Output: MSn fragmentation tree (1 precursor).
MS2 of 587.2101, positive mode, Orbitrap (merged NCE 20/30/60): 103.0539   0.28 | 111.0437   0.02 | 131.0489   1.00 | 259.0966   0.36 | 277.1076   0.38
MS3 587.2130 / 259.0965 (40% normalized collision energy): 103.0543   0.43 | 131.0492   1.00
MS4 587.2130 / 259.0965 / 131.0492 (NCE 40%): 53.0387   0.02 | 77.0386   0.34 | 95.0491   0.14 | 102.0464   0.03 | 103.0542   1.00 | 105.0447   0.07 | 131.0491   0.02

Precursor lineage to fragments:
C30H35O12+, minus C15H20O8 gives C15H15O4+, minus C6H8O3 gives C9H7O+
Give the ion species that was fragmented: [M+H]+. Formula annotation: C30H34O12. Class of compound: Phenylpropanoids and polyketides > Cinnamic acids and derivatives > Cinnamic acid esters. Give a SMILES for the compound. CC1OC(OCC2OC(OC(=O)C=Cc3ccccc3)C(O)C(O)C2O)C(OC(=O)C=Cc2ccccc2)C(O)C1O.
